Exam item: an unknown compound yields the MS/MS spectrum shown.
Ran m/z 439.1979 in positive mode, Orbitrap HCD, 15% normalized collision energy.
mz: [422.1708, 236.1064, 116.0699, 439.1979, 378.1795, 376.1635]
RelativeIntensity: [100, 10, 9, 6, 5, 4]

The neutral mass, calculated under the [M+H]+ assumption, is 439.1979 - 1.0073 = 438.1906 Da.
For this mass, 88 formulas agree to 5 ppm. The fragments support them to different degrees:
C14H28F2N10S2 -0.4 ppm, 93%
C23H26N4O5 +0.7 ppm, 93%
C15H27F5N4O5 +1.1 ppm, 93%
C13H24F2N10O5 +1.6 ppm, 93%
Coverage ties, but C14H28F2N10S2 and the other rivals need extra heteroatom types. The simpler C23H26N4O5 is right (+0.7 ppm; RDBE 13).
Peak-by-peak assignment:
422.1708 C23H24N3O5+, loss of ammonia (H3N)
378.1795 C22H24N3O3+, loss of CH3NO2
376.1635 C22H22N3O3+, loss of CH5NO2
236.1064 C16H14NO+, loss of C7H13N3O4
116.0699 C5H10NO2+, loss of C18H17N3O3
Bond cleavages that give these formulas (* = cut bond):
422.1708 *C(=O)NCCCC(NC(=O)Cn1ccc2ccc(OCc3ccccc3)cc21)C(=O)O
236.1064 *Cn1ccc2ccc(OCc3ccccc3)cc21
Result: EiM08-12174 | C23H26N4O5 | NC(=O)NCCCC(NC(=O)Cn1ccc2ccc(OCc3ccccc3)cc21)C(=O)O
Class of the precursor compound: Amino acids, peptides, and analogues
